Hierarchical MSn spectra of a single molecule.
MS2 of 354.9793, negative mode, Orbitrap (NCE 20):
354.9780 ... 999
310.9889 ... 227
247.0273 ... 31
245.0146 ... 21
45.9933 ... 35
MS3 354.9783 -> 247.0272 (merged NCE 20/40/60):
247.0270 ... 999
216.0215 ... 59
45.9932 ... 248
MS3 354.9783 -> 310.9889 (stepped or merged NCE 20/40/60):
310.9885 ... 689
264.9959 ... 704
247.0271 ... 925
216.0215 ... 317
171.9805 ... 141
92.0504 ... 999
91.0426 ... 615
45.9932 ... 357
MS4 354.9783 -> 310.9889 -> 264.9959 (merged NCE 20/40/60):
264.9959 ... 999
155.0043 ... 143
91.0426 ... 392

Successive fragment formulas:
C13H8ClN2O6S- -(CO2)-> C12H8ClN2O4S- -(NO2)-> C12H8ClNO2S-
{"adduct": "[M-H]-", "formula": "C13H9ClN2O6S", "class": "Benzenoids > Benzene and substituted derivatives > Sulfanilides", "smiles": "O=C(O)c1ccccc1NS(=O)(=O)c1ccc(Cl)c([N+](=O)[O-])c1"}
